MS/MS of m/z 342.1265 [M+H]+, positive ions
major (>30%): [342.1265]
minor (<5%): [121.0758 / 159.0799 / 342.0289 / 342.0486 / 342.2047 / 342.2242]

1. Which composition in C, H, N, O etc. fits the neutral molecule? C18H19N3O2S
2. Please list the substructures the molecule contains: sulfonamide, benzene ring, pyrazole
3. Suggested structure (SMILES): Cc1cnn(CC2CN(S(=O)(=O)c3cccc4ccccc34)C2)c1
4. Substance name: 4-methyl-1-{[1-(naphthalene-1-sulfonyl)azetidin-3-yl]methyl}-1H-pyrazole
5. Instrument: Orbitrap ID-X
6. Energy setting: NCE 20%
